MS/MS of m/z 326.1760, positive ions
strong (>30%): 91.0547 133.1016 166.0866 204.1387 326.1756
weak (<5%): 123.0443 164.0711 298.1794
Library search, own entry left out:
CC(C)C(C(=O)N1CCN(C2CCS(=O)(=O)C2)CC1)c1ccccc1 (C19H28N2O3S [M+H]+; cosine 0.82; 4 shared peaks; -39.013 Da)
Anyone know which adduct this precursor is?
[M+H]+
What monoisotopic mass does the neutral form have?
325.1678
Candidate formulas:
C11H25FN5O3P (+2.5 ppm), C20H23NO3 (+2.9 ppm), C15H21F2N5O (-8.3 ppm); 28 CHNOPSFCl formulas within 10 ppm
What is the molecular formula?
C20H23NO3
Annotate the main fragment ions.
204.1387 C13H18NO+; 166.0866 C9H12NO2+; 133.1016 C10H13+
Informative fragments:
91.0547 = benzyl/tropylium
SMILES:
CCCC(C(=O)N1CCOc2ccc(O)cc2C1)c1ccccc1
Instrument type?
Bruker timsTOF Pro 2
Energy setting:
20 eV
CCS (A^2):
177.8
